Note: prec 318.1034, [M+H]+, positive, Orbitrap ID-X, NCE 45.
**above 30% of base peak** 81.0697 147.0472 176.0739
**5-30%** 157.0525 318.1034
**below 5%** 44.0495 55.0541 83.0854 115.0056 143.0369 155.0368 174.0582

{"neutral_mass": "317.0965", "candidate_formulas": "C13H20ClN3O2S (-1.1 ppm), C9H18F2N3O5P (+2.9 ppm), C10H15N5O7 (-3.2 ppm), C8H14F3N5O5 (+4.5 ppm); 30 CHNOPSFCl formulas within 5 ppm", "formula": "C13H20ClN3O2S"}
